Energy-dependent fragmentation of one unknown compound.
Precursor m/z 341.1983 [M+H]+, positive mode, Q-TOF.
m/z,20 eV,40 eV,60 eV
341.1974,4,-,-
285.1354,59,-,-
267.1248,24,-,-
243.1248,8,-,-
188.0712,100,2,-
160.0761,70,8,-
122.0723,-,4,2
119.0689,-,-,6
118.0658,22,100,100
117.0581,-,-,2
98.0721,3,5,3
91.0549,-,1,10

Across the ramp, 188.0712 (C11H10NO2+) is the base peak at the low end and 118.0658 (C8H8N+) at the high end.
1. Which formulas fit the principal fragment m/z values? 285.1354 C15H17N4O2+; 267.1248 C15H15N4O+; 188.0712 C11H10NO2+; 160.0761 C10H10NO+; 118.0658 C8H8N+
2. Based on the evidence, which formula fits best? C19H24N4O2
3. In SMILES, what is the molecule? c1cccc2c1N(C(C)=O)C(C(=O)Nc1cc(C)nn1C(C)(C)C)C2
